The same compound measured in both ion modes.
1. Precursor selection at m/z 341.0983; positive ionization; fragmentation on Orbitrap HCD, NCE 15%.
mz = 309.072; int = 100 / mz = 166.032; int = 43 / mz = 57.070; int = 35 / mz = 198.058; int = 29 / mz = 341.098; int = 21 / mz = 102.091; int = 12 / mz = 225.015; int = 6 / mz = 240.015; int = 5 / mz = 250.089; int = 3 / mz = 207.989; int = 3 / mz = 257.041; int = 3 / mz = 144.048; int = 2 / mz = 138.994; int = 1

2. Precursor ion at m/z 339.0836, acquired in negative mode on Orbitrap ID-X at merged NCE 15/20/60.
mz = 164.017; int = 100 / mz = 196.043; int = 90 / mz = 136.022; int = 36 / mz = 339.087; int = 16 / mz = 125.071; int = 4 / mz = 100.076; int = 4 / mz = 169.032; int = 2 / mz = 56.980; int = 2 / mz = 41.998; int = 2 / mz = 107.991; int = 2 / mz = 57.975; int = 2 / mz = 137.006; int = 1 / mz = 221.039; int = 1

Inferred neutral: 340.0910 from 341.0983 as [M+H]+, 340.0909 from 339.0836 as [M-H]-
Question: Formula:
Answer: C15H20N2O3S2
Question: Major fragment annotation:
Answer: from the [M+H]+ precursor, 309.072 C14H17N2O2S2+, 198.058 C9H12NO2S+, 166.032 C8H8NOS+, 102.091 C5H12NO+, 57.070 C4H9+
Question: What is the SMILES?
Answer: COC(=O)c1c(NC(=S)NC(=O)C(C)(C)C)sc2c1CCC2
Question: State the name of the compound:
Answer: methyl 2-{[(2,2-dimethylpropanoyl)carbamothioyl]amino}-5,6-dihydro-4H-cyclopenta[b]thiophene-3-carboxylate
